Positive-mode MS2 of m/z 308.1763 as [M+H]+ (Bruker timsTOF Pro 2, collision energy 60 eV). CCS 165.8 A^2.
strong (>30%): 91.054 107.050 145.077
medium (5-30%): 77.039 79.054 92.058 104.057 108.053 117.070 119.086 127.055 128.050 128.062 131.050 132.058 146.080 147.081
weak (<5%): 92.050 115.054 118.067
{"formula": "C19H21N3O", "smiles": "Cn1c(CNC2CCCOc3ccccc32)nc2ccccc21", "name": "N-[(1-methyl-1H-1,3-benzodiazol-2-yl)methyl]-2,3,4,5-tetrahydro-1-benzoxepin-5-amine"}
